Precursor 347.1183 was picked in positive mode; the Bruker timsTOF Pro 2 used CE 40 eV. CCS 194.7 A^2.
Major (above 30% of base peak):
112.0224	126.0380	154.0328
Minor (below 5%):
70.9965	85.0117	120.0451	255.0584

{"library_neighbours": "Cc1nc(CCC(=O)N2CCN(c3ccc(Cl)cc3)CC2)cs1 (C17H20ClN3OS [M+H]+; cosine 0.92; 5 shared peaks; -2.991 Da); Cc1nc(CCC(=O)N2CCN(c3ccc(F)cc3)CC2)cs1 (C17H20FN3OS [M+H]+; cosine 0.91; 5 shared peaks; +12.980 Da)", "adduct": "[M+H]+", "formula": "C16H18N4O3S", "groups": "amide, benzene ring, thiazole", "smiles": "Cc1nc(CCC(=O)Nc2ccc(C(=O)NCC(N)=O)cc2)cs1", "name": "N-{4-[(carbamoylmethyl)carbamoyl]phenyl}-3-(2-methyl-1,3-thiazol-4-yl)propanamide"}
